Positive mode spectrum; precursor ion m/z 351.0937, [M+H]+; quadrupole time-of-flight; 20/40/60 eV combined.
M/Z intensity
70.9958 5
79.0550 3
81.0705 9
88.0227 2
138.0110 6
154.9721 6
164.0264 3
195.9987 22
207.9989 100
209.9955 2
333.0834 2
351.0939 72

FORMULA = C17H19ClN2O2S
SMILES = O=C(NCc1cnc(-c2ccc(Cl)cc2)s1)C1CCC(O)CC1
NAME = N-{[2-(4-chlorophenyl)-1,3-thiazol-5-yl]methyl}-4-hydroxycyclohexane-1-carboxamide
